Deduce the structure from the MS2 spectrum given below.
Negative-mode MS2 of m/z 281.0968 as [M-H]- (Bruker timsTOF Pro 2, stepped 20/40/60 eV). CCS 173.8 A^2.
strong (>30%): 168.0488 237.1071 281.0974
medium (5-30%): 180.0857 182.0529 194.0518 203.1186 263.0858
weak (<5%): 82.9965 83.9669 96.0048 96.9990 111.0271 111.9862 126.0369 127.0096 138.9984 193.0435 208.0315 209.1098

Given [M-H]-, one obtains M = 281.0968 + 1.0073 = 282.1041 Da.
We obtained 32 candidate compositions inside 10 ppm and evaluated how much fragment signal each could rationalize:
C13H18N2O3S +0.9 ppm, 100%
C7H19N6O2PS +4.6 ppm, 100%
C10H16F2N2O5 +4.8 ppm, 91%
C9H17F2N4O2P -5.8 ppm, 93%
Coverage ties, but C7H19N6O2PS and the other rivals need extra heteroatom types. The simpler C13H18N2O3S is right (+0.9 ppm; RDBE 6).
Main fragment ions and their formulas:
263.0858 C13H15N2O2S-, loss of water (H2O)
237.1071 C12H17N2OS-, loss of carbon dioxide (CO2)
194.0518 C9H10N2OS-, loss of C4H7O2
193.0435 C9H9N2OS-, loss of C4H8O2
182.0529 C8H10N2OS-, loss of C5H7O2
168.0488 C8H10NOS-, loss of C5H7NO2
126.0369 C6H8NS-, loss of C7H9NO3
Structural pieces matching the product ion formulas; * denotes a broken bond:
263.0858 *C(=O)CN(CC1CC1)C(=O)c1csc(C(C)C)n1
237.1071 *CN(CC1CC1)C(=O)c1csc(C(C)C)n1
194.0518 *CN(CC1CC1)C(=O)c1csc(*)n1
193.0435 *CN(CC1CC1)C(=O)c1csc(*)n1
Conclusion: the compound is CC(C)c1nc(C(=O)N(CC(=O)O)CC2CC2)cs1, formula C13H18N2O3S.
